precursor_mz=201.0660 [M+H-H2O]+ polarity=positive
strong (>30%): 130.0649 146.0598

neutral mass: 218.0691
formula: C11H10N2O3
smiles: Cc1ccc(-n2[nH]c(C(=O)O)cc2=O)cc1
name: 1-(4-methylphenyl)-5-oxo-2,5-dihydro-1H-pyrazole-3-carboxylic acid
instrument: Orbitrap ID-X
collision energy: 20% (normalized)
